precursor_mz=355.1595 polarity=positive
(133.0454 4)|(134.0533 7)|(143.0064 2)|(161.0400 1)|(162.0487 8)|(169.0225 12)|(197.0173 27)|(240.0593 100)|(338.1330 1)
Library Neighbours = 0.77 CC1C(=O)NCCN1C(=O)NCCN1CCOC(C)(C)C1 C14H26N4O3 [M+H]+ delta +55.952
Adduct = [M+H]+
Formula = C18H24ClFN2O2
Smiles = CC1(C)COCCN1CCNC(=O)C1CC1c1c(F)cccc1Cl
Instrument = Bruker timsTOF Pro 2
Collision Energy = 40 eV
Ccs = 182.1
